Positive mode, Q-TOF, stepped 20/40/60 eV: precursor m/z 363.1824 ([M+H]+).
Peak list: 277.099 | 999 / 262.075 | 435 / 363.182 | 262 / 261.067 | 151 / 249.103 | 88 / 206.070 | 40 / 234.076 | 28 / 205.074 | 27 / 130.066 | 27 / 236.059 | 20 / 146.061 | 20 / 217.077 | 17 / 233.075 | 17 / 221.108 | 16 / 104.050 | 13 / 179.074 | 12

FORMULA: C21H22N4O2
GROUPS: amide; methoxy; secondary amine; benzene ring; pyrrolidine; pyrazole
SMILES: COc1ccccc1-c1nn(-c2ccccc2)cc1C(=O)NC1CCNC1
